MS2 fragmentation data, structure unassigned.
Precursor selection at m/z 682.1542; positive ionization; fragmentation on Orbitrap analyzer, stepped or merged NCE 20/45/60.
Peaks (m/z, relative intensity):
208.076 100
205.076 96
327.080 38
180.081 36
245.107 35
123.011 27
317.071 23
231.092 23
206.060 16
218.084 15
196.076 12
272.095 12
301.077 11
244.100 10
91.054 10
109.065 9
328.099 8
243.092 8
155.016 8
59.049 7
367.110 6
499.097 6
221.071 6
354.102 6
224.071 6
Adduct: [M]+
Formula: C32H32N3O10S2+
Smiles: C(CCS(=O)(=O)O)[n+]1c2ccccc2c(C(=O)N(CCCC(=O)ON2C(=O)CCC2=O)S(=O)(=O)c2ccc(C)cc2)c2ccccc21
